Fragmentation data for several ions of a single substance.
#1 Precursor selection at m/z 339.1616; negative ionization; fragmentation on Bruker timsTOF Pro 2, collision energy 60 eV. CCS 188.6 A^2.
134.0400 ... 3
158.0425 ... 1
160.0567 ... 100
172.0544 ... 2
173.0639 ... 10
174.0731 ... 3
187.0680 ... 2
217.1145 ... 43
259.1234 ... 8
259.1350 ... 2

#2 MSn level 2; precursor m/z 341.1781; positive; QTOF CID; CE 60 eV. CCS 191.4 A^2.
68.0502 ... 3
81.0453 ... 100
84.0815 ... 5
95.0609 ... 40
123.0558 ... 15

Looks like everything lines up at 340.1689 from 339.1616 as [M-H]-, 340.1708 from 341.1781 as [M+H]+ neutral.
Question: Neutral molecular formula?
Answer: C19H21FN4O
Question: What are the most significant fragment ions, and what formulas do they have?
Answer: from the [M-H]- precursor, 217.1145 C13H14FN2-, 174.0731 C11H9FN-, 173.0639 C11H8FN-, 160.0567 C10H7FN-
Question: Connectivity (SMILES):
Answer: O=C(CCc1c[nH]cn1)N1CCC(c2c[nH]c3cc(F)ccc23)CC1
